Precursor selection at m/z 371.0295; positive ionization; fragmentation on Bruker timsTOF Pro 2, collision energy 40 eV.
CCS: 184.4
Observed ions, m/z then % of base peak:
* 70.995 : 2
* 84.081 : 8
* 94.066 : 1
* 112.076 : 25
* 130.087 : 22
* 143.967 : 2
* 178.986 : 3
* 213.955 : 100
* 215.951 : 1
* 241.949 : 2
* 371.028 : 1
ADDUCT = [M+H]+
DIAGNOSTIC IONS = 84.081 = tetrahydropyridinium (piperidine type)
FORMULA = C15H15ClN2O3S2
GROUPS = carboxylic acid, amide, piperidine, thiophene, thiazole, aryl chloride
SMILES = O=C(O)C1CCN(C(=O)Cc2csc(-c3ccc(Cl)s3)n2)CC1
